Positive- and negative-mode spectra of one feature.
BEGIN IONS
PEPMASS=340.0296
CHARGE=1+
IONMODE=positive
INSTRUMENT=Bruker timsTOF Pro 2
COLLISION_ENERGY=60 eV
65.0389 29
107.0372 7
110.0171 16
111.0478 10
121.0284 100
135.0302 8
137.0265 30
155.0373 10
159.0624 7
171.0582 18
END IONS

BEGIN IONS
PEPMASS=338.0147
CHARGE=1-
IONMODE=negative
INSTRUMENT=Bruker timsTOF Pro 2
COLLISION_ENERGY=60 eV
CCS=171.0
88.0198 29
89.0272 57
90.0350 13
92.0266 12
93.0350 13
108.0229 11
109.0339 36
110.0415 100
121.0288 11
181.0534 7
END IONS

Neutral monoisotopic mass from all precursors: 339.0223 from 340.0296 as [M+H]+; 339.0220 from 338.0147 as [M-H]-.
Question: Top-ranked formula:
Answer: C14H10FNO6S
Question: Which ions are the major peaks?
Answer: from the [M+H]+ precursor, 121.0284 C7H5O2+, 110.0171 C6H3FO+, 65.0389 C5H5+
Question: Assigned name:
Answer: 4-(1,3-dioxaindane-5-sulfonamido)-2-fluorobenzoic acid
Question: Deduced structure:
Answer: O=C(O)c1ccc(NS(=O)(=O)c2ccc3c(c2)OCO3)cc1F
